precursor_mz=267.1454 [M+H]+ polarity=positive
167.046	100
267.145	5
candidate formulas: C12H18N4O3 (+0.9 ppm), C10H20F2N4S (+1.7 ppm), C12H26O2S2 (+2.6 ppm), C9H19FN4O4 (-3.4 ppm), C7H19ClN8O (+4.1 ppm); 11 CHNOPSFCl formulas within 10 ppm
formula: C12H18N4O3
fragments: 167.046 C7H7N2O3+
smiles: COc1ncnc(OC)c1C(=O)N1CCNC(C)C1
instrument: Bruker timsTOF Pro 2
collision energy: stepped 20/40/60 eV
ccs: 156.9
